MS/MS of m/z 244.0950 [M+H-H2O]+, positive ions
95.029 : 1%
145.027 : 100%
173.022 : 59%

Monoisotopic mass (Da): 261.0977. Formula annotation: C12H14F3NO2. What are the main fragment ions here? 173.022 C8H4F3O+, 145.027 C7H4F3+. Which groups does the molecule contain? amide; alcohol; benzene ring; trifluoromethyl. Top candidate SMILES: c1cc(C(F)(F)F)ccc1C(=O)NCC(C)(C)O. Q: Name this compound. N-(2-hydroxy-2-methylpropyl)-4-(trifluoromethyl)benzamide. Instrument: Bruker timsTOF Pro 2. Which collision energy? 40 eV. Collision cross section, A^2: 149.9.
